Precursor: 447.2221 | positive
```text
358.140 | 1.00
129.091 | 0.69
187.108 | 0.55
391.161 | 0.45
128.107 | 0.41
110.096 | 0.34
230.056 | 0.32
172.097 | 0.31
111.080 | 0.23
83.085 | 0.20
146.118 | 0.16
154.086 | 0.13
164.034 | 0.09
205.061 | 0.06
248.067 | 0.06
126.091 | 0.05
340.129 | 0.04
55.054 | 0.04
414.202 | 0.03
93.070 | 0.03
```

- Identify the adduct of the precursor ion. [M+H]+
- Formulas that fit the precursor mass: C15H33ClF2N8OS (-1.4 ppm), C14H31FN6O9 (+2.6 ppm), C22H30N4O6 (-3.8 ppm); 74 CHNOPSFCl formulas within 5 ppm
- Neutral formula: C22H30N4O6
- What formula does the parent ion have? C22H31N4O6+
- Structure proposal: C(=O)(Nc1ccc(-c2cc(C(=O)NCCCCCCC(=O)NO)no2)cc1)OC(C)(C)C
- Instrument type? Orbitrap ID-X
- CE: NCE 20
